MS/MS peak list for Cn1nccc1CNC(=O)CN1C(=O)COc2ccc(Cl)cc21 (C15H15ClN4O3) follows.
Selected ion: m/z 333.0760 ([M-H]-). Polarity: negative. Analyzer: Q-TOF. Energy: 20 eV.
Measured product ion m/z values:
140.028:3[C7H7ClN-] 150.011:13[C8H5ClN-] 151.990:11[C7H3ClNO-] 154.006:3[C7H5ClNO-] 166.006:3[C8H5ClNO-] 168.023:22[C8H7ClNO-] 180.010:5 182.001:38[C8H5ClNO2-] 194.002:2[C9H5ClNO2-] 196.017:37[C9H7ClNO2-] 238.015:9 275.070:18[C13H12ClN4O-] 277.087:37[C13H14ClN4O-] 305.082:100[C14H14ClN4O2-] 333.077:100[C15H14ClN4O3-]
CCS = 172.7
